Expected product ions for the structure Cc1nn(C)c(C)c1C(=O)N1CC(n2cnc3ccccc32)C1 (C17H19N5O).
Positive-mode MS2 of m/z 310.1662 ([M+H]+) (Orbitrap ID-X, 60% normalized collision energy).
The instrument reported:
137.0706 / 999, 150.1024 / 352, 123.0915 / 79, 161.0709 / 76, 176.1183 / 57, 106.0650 / 48, 187.0869 / 46, 141.0658 / 42
81.0333 / 38, 123.0550 / 30
